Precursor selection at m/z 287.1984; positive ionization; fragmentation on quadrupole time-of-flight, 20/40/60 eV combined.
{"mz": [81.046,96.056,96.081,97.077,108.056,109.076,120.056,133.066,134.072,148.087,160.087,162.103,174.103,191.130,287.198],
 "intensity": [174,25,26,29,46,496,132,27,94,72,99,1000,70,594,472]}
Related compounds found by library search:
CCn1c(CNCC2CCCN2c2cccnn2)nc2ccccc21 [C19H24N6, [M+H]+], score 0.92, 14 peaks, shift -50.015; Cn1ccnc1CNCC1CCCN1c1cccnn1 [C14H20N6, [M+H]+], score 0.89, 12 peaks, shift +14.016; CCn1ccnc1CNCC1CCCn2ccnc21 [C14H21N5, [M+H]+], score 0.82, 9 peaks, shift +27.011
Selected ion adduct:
[M+H]+
Calc. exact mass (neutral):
286.1906
So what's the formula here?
C15H22N6
MS2 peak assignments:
191.130 C10H15N4+, 162.103 C9H12N3+, 160.087 C9H10N3+, 148.087 C8H10N3+, 134.072 C7H8N3+, 120.056 C6H6N3+, 109.076 C6H9N2+, 81.046 C4H5N2+
What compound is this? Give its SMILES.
C(NCc1nccn1CC)C1CCCN1c1cccnn1
